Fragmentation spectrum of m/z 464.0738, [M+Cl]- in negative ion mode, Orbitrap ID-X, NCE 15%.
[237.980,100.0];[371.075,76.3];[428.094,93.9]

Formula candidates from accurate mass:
C18H25ClN3O3PS (+0.3 ppm), C18H19N7O2S2 (+0.5 ppm), C15H23ClF3N5S2 (+2.0 ppm), C15H17F2N7O4S (+3.1 ppm), C16H16N9O4P (-4.4 ppm); 121 CHNOPSFCl formulas within 5 ppm
Which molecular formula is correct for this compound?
C18H19N7O2S2
Molecular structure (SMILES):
CNC(=O)NC(=O)CSc1nnc(CSc2ccc(C)nn2)n1-c1ccccc1
